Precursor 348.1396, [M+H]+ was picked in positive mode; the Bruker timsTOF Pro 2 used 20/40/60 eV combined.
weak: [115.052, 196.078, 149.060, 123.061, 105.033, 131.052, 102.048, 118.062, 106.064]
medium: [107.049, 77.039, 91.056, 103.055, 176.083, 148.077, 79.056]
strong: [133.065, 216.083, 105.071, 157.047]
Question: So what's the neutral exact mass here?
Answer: 347.1333
Question: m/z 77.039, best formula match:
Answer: C6H5+
Question: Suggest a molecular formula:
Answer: C19H19F2NO3
Question: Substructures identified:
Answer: amide, alcohol, benzene ring
Question: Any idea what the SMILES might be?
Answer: O=C(CCc1ccc(OC(F)F)cc1)NC1c2ccccc2CC1O
